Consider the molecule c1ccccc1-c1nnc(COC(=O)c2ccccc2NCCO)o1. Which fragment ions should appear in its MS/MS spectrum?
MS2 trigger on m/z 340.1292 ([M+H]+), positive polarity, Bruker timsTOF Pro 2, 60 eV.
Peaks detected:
<peak_list>
<Peak mz="77.0392" intensity="59.2" annotation="C6H5+"/>
<Peak mz="91.0546" intensity="60.4" annotation="C7H7+"/>
<Peak mz="93.0581" intensity="5.1" annotation="C6H7N+"/>
<Peak mz="103.0545" intensity="18.2" annotation="C8H7+"/>
<Peak mz="104.0497" intensity="3.9" annotation="C7H6N+"/>
<Peak mz="105.0339" intensity="100.0" annotation="C7H5O+"/>
<Peak mz="106.0654" intensity="3.6" annotation="C7H8N+"/>
<Peak mz="116.0499" intensity="2.8" annotation="C8H6N+"/>
<Peak mz="117.0579" intensity="23.9" annotation="C8H7N+"/>
<Peak mz="118.0655" intensity="76.4" annotation="C8H8N+"/>
<Peak mz="128.0498" intensity="4.6" annotation="C9H6N+"/>
<Peak mz="130.0659" intensity="6.3" annotation="C9H8N+"/>
<Peak mz="132.0448" intensity="26.3" annotation="C8H6NO+"/>
<Peak mz="146.0603" intensity="12.4" annotation="C9H8NO+"/>
</peak_list>
CCS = 178.0
